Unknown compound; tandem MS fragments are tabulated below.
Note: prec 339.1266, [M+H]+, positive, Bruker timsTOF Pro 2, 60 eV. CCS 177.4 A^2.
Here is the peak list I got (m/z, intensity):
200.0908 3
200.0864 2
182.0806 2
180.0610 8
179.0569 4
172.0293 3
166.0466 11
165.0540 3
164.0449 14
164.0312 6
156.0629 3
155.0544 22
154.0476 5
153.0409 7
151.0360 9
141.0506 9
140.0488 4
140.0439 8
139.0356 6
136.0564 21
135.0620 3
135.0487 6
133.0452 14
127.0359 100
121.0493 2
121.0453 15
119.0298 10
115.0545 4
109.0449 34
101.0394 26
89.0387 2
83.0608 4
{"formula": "C15H16F2N4O3", "smiles": "Cc1nonc1CNC(=O)N1CCOC(c2ccc(F)cc2F)C1"}
